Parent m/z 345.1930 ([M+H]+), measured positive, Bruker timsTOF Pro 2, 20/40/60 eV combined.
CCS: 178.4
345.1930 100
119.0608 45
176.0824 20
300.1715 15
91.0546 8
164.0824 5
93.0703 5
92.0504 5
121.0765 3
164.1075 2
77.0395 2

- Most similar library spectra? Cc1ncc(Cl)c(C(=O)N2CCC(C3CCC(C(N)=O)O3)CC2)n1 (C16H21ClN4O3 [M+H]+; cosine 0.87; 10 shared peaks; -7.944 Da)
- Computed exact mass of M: 344.1848
- Which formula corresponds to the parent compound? C18H24N4O3
- Assign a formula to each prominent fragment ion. 300.1715 C17H22N3O2+, 176.0824 C9H10N3O+, 164.0824 C8H10N3O+, 121.0765 C7H9N2+, 119.0608 C7H7N2+, 93.0703 C7H9+, 92.0504 C6H6N+, 91.0546 C7H7+
- Top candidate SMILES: NC(=O)C1CCC(C2CCN(C(=O)c3ccnc(C4CC4)n3)CC2)O1
